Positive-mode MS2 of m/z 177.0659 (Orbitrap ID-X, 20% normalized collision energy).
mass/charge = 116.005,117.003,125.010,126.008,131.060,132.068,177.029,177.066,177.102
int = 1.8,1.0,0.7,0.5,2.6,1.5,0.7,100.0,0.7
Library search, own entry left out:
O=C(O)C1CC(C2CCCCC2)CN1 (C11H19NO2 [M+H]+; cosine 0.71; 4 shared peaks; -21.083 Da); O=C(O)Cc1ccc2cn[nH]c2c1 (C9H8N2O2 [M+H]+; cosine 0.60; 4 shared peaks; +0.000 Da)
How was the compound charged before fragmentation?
[M+H]+
Possible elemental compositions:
C9H8N2O2 (+0.3 ppm)
Molecular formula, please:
C9H8N2O2
Enter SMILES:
O=C(O)Cc1ccc2nc[nH]c2c1
